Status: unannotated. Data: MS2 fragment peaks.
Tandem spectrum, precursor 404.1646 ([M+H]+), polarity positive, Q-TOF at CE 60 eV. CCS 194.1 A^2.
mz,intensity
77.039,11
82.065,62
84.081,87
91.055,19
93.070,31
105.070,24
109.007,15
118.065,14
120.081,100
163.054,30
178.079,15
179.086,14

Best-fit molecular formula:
C20H25N3O4S
Notes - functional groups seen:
amide; sulfonamide; benzene ring; piperidine
Putative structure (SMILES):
NS(=O)(=O)N1CCC(C(=O)NCc2ccccc2COc2ccccc2)CC1
Which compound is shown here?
N-{[2-(phenoxymethyl)phenyl]methyl}-1-sulfamoylpiperidine-4-carboxamide
